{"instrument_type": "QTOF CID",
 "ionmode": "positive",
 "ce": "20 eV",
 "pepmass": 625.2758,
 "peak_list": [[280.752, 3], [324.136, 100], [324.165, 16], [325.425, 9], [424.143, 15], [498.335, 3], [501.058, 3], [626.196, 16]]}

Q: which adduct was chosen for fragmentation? [2M+Na]+
Deduce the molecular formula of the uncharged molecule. C16H19N3O3
